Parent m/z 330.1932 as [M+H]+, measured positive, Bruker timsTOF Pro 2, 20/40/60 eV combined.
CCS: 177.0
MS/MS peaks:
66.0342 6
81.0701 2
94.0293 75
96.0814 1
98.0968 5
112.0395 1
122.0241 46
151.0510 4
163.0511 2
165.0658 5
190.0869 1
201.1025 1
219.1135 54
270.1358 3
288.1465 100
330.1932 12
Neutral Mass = 329.1852
Precursor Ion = C17H24N5O2+
Fragments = 288.1465 C14H18N5O2+, 219.1135 C12H15N2O2+, 165.0658 C8H9N2O2+, 151.0510 C7H7N2O2+, 122.0241 C6H4NO2+, 98.0968 C6H12N+, 94.0293 C5H4NO+, 66.0342 C4H4N+
Formula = C17H23N5O2
Rdbe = 9
Groups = amide; pyridine; piperidine
Smiles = CC(C)Oc1cccc(C(=O)N2CCCC(Cn3cncn3)C2)n1
Name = 2-(propan-2-yloxy)-6-{3-[(1H-1,2,4-triazol-1-yl)methyl]piperidine-1-carbonyl}pyridine
